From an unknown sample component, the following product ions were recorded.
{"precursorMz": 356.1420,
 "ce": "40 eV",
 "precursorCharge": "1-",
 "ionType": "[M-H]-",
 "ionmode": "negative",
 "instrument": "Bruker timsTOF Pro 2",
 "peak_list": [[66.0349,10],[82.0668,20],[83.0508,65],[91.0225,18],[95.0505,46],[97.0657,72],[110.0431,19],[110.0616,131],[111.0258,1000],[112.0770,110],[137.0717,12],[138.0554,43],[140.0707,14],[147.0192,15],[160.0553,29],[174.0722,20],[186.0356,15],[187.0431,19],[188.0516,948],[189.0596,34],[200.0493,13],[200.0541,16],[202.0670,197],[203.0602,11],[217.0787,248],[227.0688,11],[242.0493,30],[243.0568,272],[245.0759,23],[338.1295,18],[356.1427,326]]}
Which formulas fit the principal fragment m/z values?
217.0787 C12H10FN2O-, 202.0670 C12H9FNO-, 188.0516 C11H7FNO-, 112.0770 C6H10NO-, 111.0258 C6H4FO-, 110.0616 C6H8NO-, 97.0657 C6H9O-, 83.0508 C5H7O-
Which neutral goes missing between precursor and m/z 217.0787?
C7H9NO2
Provide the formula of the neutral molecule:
C19H20FN3O3
Double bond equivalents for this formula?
11
Molecular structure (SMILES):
O=C1CCCCC(C(=O)NCc2ccnc(Oc3ccc(F)cc3)c2)N1
